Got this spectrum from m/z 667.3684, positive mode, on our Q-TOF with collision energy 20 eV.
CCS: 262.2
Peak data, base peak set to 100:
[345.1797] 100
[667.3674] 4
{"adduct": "[2M+Na]+", "neutral_mass": "322.1893", "formula": "C17H26N2O4"}
